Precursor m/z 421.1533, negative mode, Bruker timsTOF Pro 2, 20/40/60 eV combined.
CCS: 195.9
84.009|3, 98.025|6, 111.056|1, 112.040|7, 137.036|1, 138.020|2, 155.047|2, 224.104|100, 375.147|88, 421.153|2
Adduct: [M+HCOO]-
Candidate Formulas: C18H21FN4O4 (+1.1 ppm), C16H29ClF3O2P (+1.4 ppm), C16H29ClN4S2 (+7.7 ppm), C10H22F2N6O7 (+8.8 ppm), C12H28N2O9S (+9.4 ppm); 103 CHNOPSFCl formulas within 10 ppm
Formula: C18H21FN4O4
Precursor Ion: C19H22FN4O6-
Name: 4-[2-(2,5-dioxopyrrolidin-1-yl)acetyl]-N-[(4-fluorophenyl)methyl]piperazine-1-carboxamide
Smiles: O=C(CN1C(=O)CCC1=O)N1CCN(C(=O)NCc2ccc(F)cc2)CC1
